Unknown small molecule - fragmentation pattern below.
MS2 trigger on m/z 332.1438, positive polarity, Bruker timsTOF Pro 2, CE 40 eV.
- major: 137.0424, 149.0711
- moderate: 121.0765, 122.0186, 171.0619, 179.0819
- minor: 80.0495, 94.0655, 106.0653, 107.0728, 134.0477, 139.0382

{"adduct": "[M+H]+", "precursor_ion": "C17H22N3O2S+", "fragments": "179.0819 C9H11N2O2+; 149.0711 C8H9N2O+; 137.0424 C8H9S+; 122.0186 C7H6S+; 121.0765 C7H9N2+", "formula": "C17H21N3O2S", "smiles": "CSc1ccc(CNC(=O)CCc2c(C)nc(=O)[nH]c2C)cc1"}
